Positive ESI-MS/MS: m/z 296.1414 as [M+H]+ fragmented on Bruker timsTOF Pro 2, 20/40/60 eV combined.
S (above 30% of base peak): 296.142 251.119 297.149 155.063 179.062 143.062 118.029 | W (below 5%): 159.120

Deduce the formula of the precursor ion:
C14H19FN3O3+
Which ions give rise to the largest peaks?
251.119 C13H16FN2O2+; 179.062 C9H8FN2O+; 155.063 C7H8FN2O+; 143.062 C6H8FN2O+; 118.029 C7H4NO+
What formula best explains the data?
C14H18FN3O3
Annotated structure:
COc1ccc(F)c(N2CC3COCCC3(C(N)=O)C2)n1
